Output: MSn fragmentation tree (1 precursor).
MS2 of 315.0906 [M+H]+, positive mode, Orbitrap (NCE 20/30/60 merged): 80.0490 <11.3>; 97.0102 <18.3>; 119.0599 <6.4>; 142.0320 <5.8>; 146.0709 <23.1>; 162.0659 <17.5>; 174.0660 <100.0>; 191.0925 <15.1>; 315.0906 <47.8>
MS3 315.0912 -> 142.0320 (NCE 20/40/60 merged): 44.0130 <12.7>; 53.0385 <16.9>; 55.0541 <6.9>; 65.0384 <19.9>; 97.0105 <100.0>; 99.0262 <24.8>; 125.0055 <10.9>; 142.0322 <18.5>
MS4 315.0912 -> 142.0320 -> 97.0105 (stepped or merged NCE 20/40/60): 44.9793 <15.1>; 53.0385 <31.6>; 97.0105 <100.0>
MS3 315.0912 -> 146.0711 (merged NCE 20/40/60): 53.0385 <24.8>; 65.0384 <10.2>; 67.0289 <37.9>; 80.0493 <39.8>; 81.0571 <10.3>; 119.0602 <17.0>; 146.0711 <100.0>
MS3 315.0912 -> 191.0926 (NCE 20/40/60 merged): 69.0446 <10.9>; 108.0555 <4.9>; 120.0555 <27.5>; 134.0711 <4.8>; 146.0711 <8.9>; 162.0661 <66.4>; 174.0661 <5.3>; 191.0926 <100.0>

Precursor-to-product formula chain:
C15H15N4O2S+ -(C9H7N3O)-> C6H8NOS+ -(CH3NO)-> C5H5S+
C15H15N4O2S+ -(C7H7NO2S)-> C8H8N3+
C15H15N4O2S+ -(C6H4OS)-> C9H11N4O+
- Which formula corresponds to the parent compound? C15H14N4O2S
- Canonical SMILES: O=C(Cc1cccs1)N1CCc2nc3cc[nH]n3c(=O)c2C1
